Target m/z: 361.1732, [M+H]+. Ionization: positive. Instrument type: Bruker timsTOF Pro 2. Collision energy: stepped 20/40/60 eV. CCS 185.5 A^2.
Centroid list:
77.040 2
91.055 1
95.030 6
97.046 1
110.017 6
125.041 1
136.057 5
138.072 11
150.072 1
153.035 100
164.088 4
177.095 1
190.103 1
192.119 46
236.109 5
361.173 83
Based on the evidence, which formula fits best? C20H22F2N2O2. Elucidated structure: COc1ccc(C(=O)NC2CCN(c3cc(C)ccc3F)CC2)c(F)c1.
